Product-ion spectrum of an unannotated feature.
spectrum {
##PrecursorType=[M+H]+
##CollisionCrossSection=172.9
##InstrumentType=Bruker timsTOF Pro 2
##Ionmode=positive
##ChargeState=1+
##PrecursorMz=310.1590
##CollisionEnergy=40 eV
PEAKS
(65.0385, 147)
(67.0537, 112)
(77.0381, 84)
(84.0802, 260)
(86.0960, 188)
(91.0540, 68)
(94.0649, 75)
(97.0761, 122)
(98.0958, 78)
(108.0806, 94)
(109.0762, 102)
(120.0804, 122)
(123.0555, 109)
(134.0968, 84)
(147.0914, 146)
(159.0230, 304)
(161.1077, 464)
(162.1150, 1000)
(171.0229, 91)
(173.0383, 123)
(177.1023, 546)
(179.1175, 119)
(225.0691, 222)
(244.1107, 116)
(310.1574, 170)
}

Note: [M+H]+ assumed; M = 310.1590 - 1.0073 = 309.1517 Da.
A 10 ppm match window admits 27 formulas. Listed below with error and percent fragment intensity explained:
C13H17F2N7 +1.2 ppm, 80%
C15H23N3O2S +2.0 ppm, 89%
C8H20FN9OS +7.0 ppm, 89%
C15H20FN3O3 +9.2 ppm, 84%
Candidate C15H23N3O2S preferred (+2.0 ppm, RDBE 6); candidates such as C8H20FN9OS achieve the same coverage only with more heteroatom kinds.
Subformula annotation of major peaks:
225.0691 C10H13N2O2S+, loss of piperidine (C5H11N)
162.1150 C10H14N2+, loss of C5H10NO2S
161.1077 C10H13N2+, loss of C5H11NO2S
86.0960 C5H12N+, loss of C10H12N2O2S
84.0802 C5H10N+, loss of C10H14N2O2S; tetrahydropyridinium (piperidine type)
Note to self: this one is S(=O)(=O)(c1c(C)nn(CCC#CC)c1C)N1CCCCC1, C15H23N3O2S.
Some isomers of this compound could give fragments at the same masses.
